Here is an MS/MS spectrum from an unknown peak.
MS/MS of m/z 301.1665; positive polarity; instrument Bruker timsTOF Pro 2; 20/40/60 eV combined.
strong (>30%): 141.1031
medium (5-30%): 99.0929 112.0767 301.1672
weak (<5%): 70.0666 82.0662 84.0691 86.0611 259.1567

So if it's [M+H]+, the molecule itself is 301.1665 - 1.0073 = 300.1592 Da.
10 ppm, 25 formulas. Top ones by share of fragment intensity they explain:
C13H21FN4O3 -1.8 ppm, 100%
C16H20N4O2 +2.0 ppm, 100%
C14H25N2O3P -3.5 ppm, 100%
C15H25ClN2O2 -4.1 ppm, 100%
C11H20F4N4O +6.3 ppm, 100%
Rather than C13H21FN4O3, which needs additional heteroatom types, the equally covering C16H20N4O2 is selected (+2.0 ppm, RDBE 9).
Fragments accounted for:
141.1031 C7H13N2O+, loss of C9H8N2O
112.0767 C6H10NO+, loss of C10H11N3O
99.0929 C5H11N2+, loss of C11H10N2O2
86.0611 C4H8NO+, loss of C12H13N3O
Q: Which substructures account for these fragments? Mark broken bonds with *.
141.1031 *CN1CCN(C(C)=O)CC1
112.0767 *CCN(CC*)C(C)=O
99.0929 *CN1CCN(*)CC1
Identified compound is 3-(4-acetylpiperazin-1-yl)-N-(4-cyanophenyl)propanamide; C16H20N4O2; CC(=O)N1CCN(CCC(=O)Nc2ccc(C#N)cc2)CC1
